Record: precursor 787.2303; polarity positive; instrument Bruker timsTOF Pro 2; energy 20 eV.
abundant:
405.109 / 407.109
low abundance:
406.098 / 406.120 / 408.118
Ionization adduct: [2M+Na]+. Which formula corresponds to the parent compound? C20H19ClN4O2. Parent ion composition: C40H38Cl2N8NaO4+.
